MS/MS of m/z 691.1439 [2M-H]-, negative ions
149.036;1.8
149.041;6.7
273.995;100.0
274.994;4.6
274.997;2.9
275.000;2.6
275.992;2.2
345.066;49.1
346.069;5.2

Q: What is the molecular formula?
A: C14H19ClN2O4S
Q: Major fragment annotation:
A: 273.995 C10H9ClNO4S-
Q: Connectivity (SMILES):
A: O=C(O)C(CNS(=O)(=O)N1CCCC1)Cc1ccc(Cl)cc1
Q: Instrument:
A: Bruker timsTOF Pro 2
Q: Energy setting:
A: 40 eV
Q: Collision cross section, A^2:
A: 248.6
